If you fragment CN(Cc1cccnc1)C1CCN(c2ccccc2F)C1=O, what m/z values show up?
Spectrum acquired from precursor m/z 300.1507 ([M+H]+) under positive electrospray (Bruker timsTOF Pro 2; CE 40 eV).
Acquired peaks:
• 65.0389 — 6 [C5H5+]
• 72.0810 — 3 [C4H10N+]
• 80.0496 — 6 [C5H6N+]
• 92.0499 — 100 [C6H6N+]
• 94.0655 — 76 [C6H8N+]
• 107.0611 — 3
• 108.0810 — 4
• 118.0656 — 4 [C8H8N+]
• 122.0403 — 3 [C7H5FN+]
• 124.0563 — 34 [C7H7FN+]
• 138.0717 — 8 [C8H9FN+]
• 149.1085 — 8
• 178.0669 — 3 [C10H9FNO+]
• 179.0734 — 2
• 193.1139 — 6 [C11H14FN2+]
• 207.0929 — 15 [C11H12FN2O+]
• 215.0981 — 8
• 221.1081 — 4 [C12H14FN2O+]
CCS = 168.6
